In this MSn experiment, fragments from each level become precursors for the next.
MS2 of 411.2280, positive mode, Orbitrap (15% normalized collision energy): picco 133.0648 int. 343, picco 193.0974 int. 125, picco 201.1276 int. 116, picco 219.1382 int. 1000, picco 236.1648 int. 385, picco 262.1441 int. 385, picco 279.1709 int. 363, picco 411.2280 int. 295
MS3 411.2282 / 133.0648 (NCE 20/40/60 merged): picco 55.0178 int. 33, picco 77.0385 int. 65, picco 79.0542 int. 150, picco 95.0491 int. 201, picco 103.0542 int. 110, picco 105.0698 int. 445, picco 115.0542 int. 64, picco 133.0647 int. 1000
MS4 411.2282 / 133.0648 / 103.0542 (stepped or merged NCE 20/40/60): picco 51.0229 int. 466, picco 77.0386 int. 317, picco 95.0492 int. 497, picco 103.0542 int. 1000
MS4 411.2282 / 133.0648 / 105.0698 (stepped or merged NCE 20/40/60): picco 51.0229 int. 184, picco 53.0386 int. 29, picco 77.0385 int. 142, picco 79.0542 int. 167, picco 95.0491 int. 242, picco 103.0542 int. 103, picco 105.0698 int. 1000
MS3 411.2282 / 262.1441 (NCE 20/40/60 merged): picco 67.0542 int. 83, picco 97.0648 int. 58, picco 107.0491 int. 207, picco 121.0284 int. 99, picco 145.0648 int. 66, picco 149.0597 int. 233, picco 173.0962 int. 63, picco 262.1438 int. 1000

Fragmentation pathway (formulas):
C24H31N2O4+, minus C15H22N2O3 gives C9H9O+, minus CH2O gives C8H7+
C24H31N2O4+, minus C15H22N2O3 gives C9H9O+, minus CO gives C8H9+
C24H31N2O4+, minus C9H11NO gives C15H20NO3+
Precursor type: [M+H]+
Top-ranked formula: C24H30N2O4
Identify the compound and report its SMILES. c1cc(O)c2c(c1)C(NC(=O)NCC1(c3ccc(OCC)cc3)CCOCC1)CC2
